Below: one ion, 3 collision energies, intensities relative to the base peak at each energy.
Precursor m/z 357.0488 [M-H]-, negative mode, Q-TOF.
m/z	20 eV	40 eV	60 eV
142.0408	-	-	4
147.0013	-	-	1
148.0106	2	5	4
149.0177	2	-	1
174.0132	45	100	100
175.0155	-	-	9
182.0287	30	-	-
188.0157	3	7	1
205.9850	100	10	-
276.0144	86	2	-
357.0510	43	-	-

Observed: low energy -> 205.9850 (C8H4N3S2-) base peak; high energy -> 174.0132 (C8H4N3S-) base peak.
1. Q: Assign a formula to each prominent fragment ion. 205.9850 C8H4N3S2-; 182.0287 C8H8NO2S-; 174.0132 C8H4N3S-
2. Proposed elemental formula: C16H14N4O2S2
3. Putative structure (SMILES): CC(Sc1nnc2sc3ccccc3n12)C(=O)NCc1ccco1
